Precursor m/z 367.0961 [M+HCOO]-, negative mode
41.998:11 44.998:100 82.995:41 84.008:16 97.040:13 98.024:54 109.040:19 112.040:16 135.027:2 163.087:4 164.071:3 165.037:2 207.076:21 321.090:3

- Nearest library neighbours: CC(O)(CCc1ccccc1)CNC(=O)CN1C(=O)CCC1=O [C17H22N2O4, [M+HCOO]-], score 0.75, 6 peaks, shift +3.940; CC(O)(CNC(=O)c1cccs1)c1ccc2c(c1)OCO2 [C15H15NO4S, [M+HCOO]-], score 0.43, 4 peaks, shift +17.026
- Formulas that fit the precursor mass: C16H11FN6O (+0.2 ppm), C15H18N2O4S (-2.6 ppm), C7H20ClFN6O3S (-3.5 ppm), C23H14O2 (-4.6 ppm); 37 CHNOPSFCl formulas within 5 ppm
- What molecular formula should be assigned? C15H18N2O4S
- What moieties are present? amide; imide; thiophene
- Output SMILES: O=C(CN1C(=O)CCC1=O)NC1(c2cccs2)CCOCC1
- MS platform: Orbitrap ID-X
- Collision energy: 60% (normalized)
